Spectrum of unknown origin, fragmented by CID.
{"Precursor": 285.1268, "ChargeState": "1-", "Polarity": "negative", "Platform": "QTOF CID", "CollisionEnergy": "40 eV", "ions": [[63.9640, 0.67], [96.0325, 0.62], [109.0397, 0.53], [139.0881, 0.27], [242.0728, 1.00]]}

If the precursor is [M-H]-, then M = 285.1268 + 1.0073 = 286.1341 Da.
Candidate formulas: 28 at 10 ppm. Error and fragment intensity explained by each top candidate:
C7H23N6O2PS 0.0 ppm, 83%
C14H15FN6 -0.5 ppm, 78%
C13H22N2O3S -3.6 ppm, 100%
Fragment-based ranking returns C13H22N2O3S; error = -3.6 ppm, RDBE = 4.
What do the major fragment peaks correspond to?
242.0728 C10H14N2O3S-, loss of C3H7
139.0881 C7H11N2O-, loss of C6H10O2S
109.0397 C5H5N2O-, loss of C8H16O2S
96.0325 C4H4N2O-, loss of C9H17O2S
63.9640 O2S-, loss of C13H21N2O
Annotation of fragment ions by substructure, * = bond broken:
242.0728 *C(C#C)NC(=O)NCC1CCS(=O)(=O)CC1
139.0881 *NC(=O)NC(C#C)C(C)C
109.0397 *CNC(=O)NC(*)C#C
96.0325 *NC(=O)NC(*)C#C
The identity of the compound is C#CC(NC(=O)NCC1CCS(=O)(=O)CC1)C(C)C, formula C13H22N2O3S.
